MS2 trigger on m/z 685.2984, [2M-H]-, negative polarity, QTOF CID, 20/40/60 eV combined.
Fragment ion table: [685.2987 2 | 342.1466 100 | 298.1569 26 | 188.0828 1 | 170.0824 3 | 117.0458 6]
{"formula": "C18H21N3O4", "fragments": "342.1466 C18H20N3O4-, 298.1569 C17H20N3O2-, 117.0458 C7H5N2-", "smiles": "CC(C(=O)N1CC2COCCC2(C(=O)O)C1)n1cnc2ccccc21"}
